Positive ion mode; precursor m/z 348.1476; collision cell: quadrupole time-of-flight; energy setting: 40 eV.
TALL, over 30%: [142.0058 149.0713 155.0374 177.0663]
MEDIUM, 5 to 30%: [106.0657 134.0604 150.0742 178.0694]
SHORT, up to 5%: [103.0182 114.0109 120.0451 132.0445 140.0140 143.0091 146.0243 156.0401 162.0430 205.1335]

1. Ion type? [M+H]+
2. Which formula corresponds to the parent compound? C18H22ClN3O2
3. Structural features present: amide, benzene ring, aryl chloride
4. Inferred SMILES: CN(C(=O)c1cc(Cl)cn1C)c1ccc(C(=O)NC(C)(C)C)cc1
